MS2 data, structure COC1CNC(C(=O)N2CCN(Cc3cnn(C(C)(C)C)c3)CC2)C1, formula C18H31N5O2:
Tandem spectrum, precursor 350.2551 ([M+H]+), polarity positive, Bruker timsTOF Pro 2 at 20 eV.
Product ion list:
350.2565 <100%>; 236.1766 <3%>; 226.1560 <12%>; 212.1401 <4%>; 137.1083 <84%>; 81.0458 <18%>
